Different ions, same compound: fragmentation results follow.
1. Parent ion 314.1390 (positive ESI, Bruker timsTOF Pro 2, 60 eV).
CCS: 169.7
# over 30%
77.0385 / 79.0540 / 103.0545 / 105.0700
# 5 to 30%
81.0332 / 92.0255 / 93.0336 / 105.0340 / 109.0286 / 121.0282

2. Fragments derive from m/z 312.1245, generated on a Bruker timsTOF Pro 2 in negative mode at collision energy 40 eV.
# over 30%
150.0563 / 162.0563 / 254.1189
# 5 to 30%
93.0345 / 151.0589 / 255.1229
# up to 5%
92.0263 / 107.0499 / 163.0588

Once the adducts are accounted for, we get 313.1317 from 314.1390 as [M+H]+, 313.1318 from 312.1245 as [M-H]-.
formula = C18H19NO4
fragments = from the [M+H]+ precursor, 105.0700 C8H9+, 103.0545 C8H7+, 92.0255 C6H4O+, 79.0540 C6H7+, 77.0385 C6H5+
smiles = CN(CCc1ccccc1)C(=O)c1cccc(OCC(=O)O)c1
